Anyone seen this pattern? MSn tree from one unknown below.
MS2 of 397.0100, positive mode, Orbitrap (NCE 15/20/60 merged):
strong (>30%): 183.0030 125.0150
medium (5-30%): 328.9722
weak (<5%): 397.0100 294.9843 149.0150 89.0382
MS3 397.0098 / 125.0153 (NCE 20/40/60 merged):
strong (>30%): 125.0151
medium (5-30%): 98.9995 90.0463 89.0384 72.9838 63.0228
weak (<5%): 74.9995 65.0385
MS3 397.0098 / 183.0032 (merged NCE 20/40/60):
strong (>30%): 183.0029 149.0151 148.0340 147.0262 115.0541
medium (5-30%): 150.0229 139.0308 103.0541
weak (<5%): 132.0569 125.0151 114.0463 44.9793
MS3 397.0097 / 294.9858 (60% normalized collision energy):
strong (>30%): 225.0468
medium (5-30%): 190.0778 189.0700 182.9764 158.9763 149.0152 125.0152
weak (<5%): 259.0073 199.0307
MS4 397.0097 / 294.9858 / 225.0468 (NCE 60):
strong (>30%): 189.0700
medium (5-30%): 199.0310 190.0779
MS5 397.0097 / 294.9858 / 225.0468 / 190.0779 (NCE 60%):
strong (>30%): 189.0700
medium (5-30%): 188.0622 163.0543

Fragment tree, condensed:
C18H16Cl3N2S+, minus C11H10Cl2N2S gives C7H6Cl+
C18H16Cl3N2S+, minus C9H8Cl2N2 gives C9H8ClS+
1. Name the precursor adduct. [M+H]+
2. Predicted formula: C18H15Cl3N2S
3. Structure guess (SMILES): Clc1ccc(CSC(Cn2ccnc2)c2ccc(Cl)cc2Cl)cc1
